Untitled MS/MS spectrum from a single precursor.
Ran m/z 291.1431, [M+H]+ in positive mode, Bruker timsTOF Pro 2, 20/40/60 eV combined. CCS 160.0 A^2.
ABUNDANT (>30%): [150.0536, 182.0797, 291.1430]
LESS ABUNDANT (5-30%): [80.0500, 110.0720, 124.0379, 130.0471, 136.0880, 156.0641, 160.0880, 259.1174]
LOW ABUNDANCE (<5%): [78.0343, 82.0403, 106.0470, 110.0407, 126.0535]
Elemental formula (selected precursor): C12H18F3N4O+
Can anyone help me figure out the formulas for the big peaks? 259.1174 C11H14F3N4+; 182.0797 C7H11F3NO+; 156.0641 C5H9F3NO+; 150.0536 C6H7F3N+; 126.0535 C4H7F3N+; 124.0379 C4H5F3N+; 80.0500 C5H6N+
Which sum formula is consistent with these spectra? C12H17F3N4O
What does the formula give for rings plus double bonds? 5
Best-matching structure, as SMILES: COC1CC(c2nc(C3CC3)n[nH]2)N(CC(F)(F)F)C1
